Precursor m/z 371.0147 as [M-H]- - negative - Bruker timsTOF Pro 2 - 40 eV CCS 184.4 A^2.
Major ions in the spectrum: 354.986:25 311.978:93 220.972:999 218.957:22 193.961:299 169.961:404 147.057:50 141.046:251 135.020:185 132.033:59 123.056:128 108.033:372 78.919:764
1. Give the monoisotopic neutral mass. 372.0222
2. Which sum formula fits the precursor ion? C16H12BrN4O2-
3. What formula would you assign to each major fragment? 220.972 C9H6BrN2-, 141.046 C9H5N2-, 135.020 C6H3N2O2-, 108.033 C5H4N2O-, 78.919 Br-
4. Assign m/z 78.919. Br-
5. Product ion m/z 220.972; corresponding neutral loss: C7H6N2O2
6. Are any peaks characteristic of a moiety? 78.919 = bromide
7. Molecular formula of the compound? C16H13BrN4O2
8. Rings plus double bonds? 12
9. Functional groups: amide, methoxy, benzene ring, pyridine, pyrazole, aryl bromide
10. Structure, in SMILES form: COc1ncccc1NC(=O)c1cnn(-c2cccc(Br)c2)c1
